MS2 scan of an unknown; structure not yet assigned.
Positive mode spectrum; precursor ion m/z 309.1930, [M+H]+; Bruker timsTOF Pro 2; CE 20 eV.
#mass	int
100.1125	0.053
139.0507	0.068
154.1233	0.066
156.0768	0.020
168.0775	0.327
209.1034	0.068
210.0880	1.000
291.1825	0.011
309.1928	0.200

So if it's [M+H]+, the molecule itself is 309.1930 - 1.0073 = 308.1857 Da.
Formula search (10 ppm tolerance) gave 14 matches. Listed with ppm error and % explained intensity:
C13H29N2O4P -2.5 ppm, 96%
C15H24N4O3 +2.9 ppm, 100%
C13H26F2N4S +3.6 ppm, 91%
C10H25ClN8O +5.6 ppm, 100%
Tied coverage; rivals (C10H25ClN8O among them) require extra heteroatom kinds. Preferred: C15H24N4O3, +2.9 ppm, RDBE 6.
Which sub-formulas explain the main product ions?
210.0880 C9H12N3O3+, loss of C6H13N
209.1034 C9H13N4O2+, loss of C6H12O
168.0775 C7H10N3O2+, loss of C8H15NO
154.1233 C9H16NO+, loss of C6H9N3O2
139.0507 C6H7N2O2+, loss of C9H18N2O
Fragment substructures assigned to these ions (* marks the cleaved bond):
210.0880 *C(=O)CCNC(=O)c1cc(OCC)[nH]n1
168.0775 *CNC(=O)c1cc(OCC)[nH]n1
154.1233 *CCC(=O)NC1CCCCC1
139.0507 *C(=O)c1cc(OCC)[nH]n1
Conclusion: N-cyclohexyl-3-[(5-ethoxy-1H-pyrazol-3-yl)formamido]propanamide, C15H24N4O3, CCOc1cc(C(=O)NCCC(=O)NC2CCCCC2)n[nH]1.
